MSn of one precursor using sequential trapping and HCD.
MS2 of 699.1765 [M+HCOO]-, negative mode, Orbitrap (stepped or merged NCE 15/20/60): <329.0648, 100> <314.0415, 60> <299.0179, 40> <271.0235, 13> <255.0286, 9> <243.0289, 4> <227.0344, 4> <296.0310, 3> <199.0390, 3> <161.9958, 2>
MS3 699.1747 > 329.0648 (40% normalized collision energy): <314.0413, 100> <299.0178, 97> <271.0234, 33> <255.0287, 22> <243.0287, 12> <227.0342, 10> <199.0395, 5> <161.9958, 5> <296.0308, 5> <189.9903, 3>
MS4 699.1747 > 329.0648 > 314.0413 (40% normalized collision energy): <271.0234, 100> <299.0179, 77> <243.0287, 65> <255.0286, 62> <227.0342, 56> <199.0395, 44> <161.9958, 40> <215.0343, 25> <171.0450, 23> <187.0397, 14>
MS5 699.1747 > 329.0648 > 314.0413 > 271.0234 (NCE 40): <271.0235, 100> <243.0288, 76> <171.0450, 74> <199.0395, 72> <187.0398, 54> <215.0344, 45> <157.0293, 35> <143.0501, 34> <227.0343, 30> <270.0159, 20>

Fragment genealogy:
C30H35O19- -(C13H22O12)-> C17H13O7- -(CH3)-> C16H10O7- -(C2H3O)-> C14H7O6-
Question: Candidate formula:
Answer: C29H34O17
Question: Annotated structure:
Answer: COc1cc2occ(-c3ccc(OC4OC(COC5OC(CO)C(O)C(O)C5O)C(O)C(O)C4O)c(O)c3)c(=O)c2c(OC)c1O
